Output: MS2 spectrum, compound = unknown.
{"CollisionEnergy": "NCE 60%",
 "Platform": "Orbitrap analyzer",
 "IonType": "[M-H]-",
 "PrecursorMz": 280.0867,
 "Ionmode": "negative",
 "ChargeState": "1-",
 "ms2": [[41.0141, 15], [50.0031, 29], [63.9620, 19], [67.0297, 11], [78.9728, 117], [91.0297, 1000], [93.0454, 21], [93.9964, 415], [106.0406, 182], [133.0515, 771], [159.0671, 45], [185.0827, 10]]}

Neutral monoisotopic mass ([M-H]-): 280.0867 + 1.0073 = 281.0940 Da
A 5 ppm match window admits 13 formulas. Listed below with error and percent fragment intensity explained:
C11H15N5O2S -2.4 ppm, 100%
C9H9F2N9 -3.3 ppm, 79%
C11H12F5N3 -4.1 ppm, 50%
C19H11N3 -4.7 ppm, 48%
Evidence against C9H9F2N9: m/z 93.9964 is matched only by CH4NO2S- from C11H15N5O2S.
Selected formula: C11H15N5O2S (error -2.4 ppm, RDBE 7).
Interpreting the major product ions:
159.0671 C8H7N4-, loss of C3H7NO2S
133.0515 C6H5N4-, loss of C5H9NO2S
93.9964 CH4NO2S-, loss of C10H10N4
78.9728 HNO2S-, loss of C11H13N4
The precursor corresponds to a C11H15N5O2S species with structure CS(=O)(=O)NC1CC(Nc2ncnc3[nH]ccc23)C1.
